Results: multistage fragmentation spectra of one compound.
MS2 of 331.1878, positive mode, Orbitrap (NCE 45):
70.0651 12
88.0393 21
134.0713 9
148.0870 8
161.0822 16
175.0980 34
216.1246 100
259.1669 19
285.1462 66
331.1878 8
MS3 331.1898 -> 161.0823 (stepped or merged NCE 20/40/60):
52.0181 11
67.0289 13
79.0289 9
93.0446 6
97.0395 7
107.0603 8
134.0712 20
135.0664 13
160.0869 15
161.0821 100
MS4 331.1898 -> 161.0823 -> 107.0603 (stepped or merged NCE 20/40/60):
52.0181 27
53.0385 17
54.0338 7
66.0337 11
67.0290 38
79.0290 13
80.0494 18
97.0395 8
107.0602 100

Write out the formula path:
C16H23N6O2+ -(C8H14N2O2)-> C8H9N4+ -(C2H2N2)-> C6H7N2+
Which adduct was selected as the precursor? [M+H]+
Molecular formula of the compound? C16H22N6O2
Any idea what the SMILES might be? CCOC(=O)N1CCN(c2nccnc2-n2nc(C)cc2C)CC1
